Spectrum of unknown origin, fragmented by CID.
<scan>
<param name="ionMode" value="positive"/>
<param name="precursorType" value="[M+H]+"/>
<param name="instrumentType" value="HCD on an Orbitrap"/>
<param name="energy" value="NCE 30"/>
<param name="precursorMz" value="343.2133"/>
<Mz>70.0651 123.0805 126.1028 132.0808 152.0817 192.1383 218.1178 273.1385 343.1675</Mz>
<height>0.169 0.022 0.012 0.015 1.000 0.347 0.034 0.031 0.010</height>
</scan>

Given [M+H]+, one obtains M = 343.2133 - 1.0073 = 342.2060 Da.
Taking C19H26N4O2 from the 16 candidates at 5 ppm (+1.3 ppm error, RDBE 9).
Going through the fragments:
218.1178 C13H16NO2+, loss of C6H11N3
192.1383 C12H18NO+, loss of C7H9N3O
152.0817 C7H10N3O+, loss of C12H17NO
70.0651 C4H8N+, loss of C15H19N3O2; pyrrolinium (proline/pyrrolidine immonium)
Substructures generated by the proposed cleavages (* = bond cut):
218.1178 *C(=O)N1CCCC1Cc1cccc(OC)c1
192.1383 *N1CCCC1Cc1cccc(OC)c1
152.0817 *C(=O)Nc1cc(CC)nn1C
70.0651 *C1CCCN1*
Our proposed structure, C1CCN(C(=O)Nc2cc(CC)nn2C)C1Cc1cccc(OC)c1, matches the formula C19H26N4O2.
